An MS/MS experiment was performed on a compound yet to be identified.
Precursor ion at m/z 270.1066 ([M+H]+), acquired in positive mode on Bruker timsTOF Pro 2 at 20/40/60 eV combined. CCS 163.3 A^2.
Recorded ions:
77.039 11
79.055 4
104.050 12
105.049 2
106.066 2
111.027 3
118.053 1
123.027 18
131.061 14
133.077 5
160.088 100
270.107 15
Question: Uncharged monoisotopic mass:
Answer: 269.0987
Question: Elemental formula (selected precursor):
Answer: C15H16N3S+
Question: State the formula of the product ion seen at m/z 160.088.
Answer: C9H10N3+
Question: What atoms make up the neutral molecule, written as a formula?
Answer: C15H15N3S
Question: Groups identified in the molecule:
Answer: aniline nitrogen, nitrile, pyridine, thiophene
Question: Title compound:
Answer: 4,6-dimethyl-2-{4H,5H,6H,7H-thieno[3,2-c]pyridin-5-yl}pyridine-3-carbonitrile
Question: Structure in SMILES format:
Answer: Cc1cc(C)c(C#N)c(N2CCc3sccc3C2)n1
